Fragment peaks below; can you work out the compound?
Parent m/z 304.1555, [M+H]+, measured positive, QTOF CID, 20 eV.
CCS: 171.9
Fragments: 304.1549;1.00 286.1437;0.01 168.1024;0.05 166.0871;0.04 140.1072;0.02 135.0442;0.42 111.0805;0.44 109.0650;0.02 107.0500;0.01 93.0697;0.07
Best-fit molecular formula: C17H21NO4. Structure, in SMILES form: CN(Cc1ccc(C(=O)O)cc1)C(=O)C1OCC2CCCC21. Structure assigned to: rac-4-({1-[(1R,3aR,6aS)-hexahydro-1H-cyclopenta[c]furan-1-yl]-N-methylformamido}methyl)benzoic acid.
